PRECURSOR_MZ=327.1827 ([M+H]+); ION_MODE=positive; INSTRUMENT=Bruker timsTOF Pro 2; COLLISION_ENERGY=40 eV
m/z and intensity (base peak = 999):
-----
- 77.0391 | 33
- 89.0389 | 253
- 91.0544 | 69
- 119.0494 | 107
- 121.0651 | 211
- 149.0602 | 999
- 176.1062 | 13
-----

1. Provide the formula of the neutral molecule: C18H22N4O2
2. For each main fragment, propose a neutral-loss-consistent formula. 149.0602 C9H9O2+; 121.0651 C8H9O+; 89.0389 C7H5+
3. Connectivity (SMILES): COCc1cccc(C(=O)N2CCCN(c3ncccn3)CC2)c1
